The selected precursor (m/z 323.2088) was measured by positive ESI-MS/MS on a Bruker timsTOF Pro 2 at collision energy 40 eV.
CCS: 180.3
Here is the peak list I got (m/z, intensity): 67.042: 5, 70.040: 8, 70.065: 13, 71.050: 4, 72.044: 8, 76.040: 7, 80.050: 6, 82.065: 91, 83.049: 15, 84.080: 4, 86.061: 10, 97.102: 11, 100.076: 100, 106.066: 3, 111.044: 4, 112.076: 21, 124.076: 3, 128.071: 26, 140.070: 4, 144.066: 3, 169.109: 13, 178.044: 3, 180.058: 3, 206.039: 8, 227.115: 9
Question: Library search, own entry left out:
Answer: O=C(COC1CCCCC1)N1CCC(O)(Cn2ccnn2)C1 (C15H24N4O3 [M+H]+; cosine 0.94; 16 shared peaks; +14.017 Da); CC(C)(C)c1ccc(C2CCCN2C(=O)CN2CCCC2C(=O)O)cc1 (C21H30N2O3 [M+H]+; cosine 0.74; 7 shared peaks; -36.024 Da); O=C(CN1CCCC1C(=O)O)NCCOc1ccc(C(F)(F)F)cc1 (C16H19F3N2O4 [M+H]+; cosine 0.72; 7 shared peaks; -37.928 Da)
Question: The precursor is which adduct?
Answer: [M+H]+
Question: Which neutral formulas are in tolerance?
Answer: C16H26N4O3 (+3.2 ppm), C16H26F4N2 (-5.2 ppm), C21H26N2O (-9.3 ppm); 17 CHNOPSFCl formulas within 10 ppm
Question: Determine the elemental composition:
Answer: C16H26N4O3
Question: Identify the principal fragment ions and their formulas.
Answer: 128.071 C6H10NO2+, 112.076 C6H10NO+, 100.076 C5H10NO+, 83.049 C5H7O+, 82.065 C5H8N+
Question: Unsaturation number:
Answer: 6
Question: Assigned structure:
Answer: CC1CCC(OCC(=O)N2CCC(O)(Cn3ccnn3)C2)CC1
